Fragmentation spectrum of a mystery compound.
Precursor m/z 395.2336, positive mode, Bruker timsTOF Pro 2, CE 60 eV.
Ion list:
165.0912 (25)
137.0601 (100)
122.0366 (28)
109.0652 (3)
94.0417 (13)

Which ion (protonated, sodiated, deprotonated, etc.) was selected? [M+H]+
Composition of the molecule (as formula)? C24H30N2O3
Structure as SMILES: CCOc1cc(CN2CC(CCN3CCCC3=O)c3ccccc32)ccc1OC
